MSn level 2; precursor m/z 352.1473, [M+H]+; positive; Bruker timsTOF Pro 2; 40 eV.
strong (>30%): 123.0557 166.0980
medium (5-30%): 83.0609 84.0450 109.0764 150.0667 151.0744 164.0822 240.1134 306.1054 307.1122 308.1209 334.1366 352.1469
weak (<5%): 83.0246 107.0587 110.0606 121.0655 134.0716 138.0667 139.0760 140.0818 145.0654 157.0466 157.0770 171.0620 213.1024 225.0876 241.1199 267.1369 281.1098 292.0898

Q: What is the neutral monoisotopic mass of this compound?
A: 351.1394
Q: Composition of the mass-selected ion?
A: C17H20F2N3O3+
Q: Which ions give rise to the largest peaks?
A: 166.0980 C8H12N3O+; 164.0822 C8H10N3O+; 151.0744 C9H11O2+; 123.0557 C6H7N2O+; 83.0609 C4H7N2+
Q: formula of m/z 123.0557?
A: C6H7N2O+
Q: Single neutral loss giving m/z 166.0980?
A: C9H8F2O2
Q: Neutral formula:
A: C17H19F2N3O3
Q: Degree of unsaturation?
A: 9
Q: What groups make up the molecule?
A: methoxy, aniline nitrogen, benzene ring, morpholine, pyrimidine
Q: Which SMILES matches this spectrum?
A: COc1cc(C)nc(N2CCOC(c3ccc(OC(F)F)cc3)C2)n1
